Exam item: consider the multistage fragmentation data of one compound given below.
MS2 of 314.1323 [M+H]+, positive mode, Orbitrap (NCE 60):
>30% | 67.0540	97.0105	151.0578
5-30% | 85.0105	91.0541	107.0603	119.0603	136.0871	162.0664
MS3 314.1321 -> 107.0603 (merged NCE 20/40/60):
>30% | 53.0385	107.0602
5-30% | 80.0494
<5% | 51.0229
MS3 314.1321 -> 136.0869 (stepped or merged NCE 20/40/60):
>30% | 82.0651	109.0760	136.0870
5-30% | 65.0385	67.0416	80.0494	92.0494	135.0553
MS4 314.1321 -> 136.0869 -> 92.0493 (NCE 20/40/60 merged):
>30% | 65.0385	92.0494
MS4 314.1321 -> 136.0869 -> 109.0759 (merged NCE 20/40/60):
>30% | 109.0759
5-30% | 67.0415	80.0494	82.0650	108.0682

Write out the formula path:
C17H20N3OS+ -(C11H13NOS)-> C6H7N2+
C17H20N3OS+ -(C10H10OS)-> C7H10N3+ -(CH4N2)-> C6H6N+
C17H20N3OS+ -(C10H10OS)-> C7H10N3+ -(CHN)-> C6H9N2+
{"formula": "C17H19N3OS", "smiles": "c1ccc(C2(C(=O)N3CCc4ncncc4C3)CCCC2)s1"}
